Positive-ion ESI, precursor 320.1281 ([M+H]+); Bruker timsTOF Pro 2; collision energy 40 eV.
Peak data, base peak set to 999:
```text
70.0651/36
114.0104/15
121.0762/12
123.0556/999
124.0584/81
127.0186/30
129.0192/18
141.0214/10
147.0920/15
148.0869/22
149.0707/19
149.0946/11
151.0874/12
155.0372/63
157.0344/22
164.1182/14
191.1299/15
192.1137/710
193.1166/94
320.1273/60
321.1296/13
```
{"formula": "C15H18ClN5O", "groups": "amide, aniline nitrogen, pyridine, piperazine, pyrazole, aryl chloride", "smiles": "O=C(c1cc(C)nn1C)N1CCN(c2ccncc2Cl)CC1", "name": "1-(3-chloropyridin-4-yl)-4-(1,3-dimethyl-1H-pyrazole-5-carbonyl)piperazine"}
